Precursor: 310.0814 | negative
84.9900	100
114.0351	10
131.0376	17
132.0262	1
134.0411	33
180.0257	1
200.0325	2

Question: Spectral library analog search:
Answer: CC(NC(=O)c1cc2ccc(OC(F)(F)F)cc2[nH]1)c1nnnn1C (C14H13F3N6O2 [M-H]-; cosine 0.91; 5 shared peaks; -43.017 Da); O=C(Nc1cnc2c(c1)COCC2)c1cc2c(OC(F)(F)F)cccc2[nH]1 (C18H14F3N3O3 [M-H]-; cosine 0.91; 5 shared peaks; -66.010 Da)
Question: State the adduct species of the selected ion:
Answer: [M-H]-
Question: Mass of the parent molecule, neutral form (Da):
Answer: 311.0882
Question: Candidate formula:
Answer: C14H12F3N3O2
Question: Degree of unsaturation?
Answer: 9
Question: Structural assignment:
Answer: CN(CCC#N)C(=O)c1cc2ccc(OC(F)(F)F)cc2[nH]1
Question: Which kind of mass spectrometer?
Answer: Bruker timsTOF Pro 2
Question: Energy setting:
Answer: 60 eV
Question: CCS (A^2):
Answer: 165.4
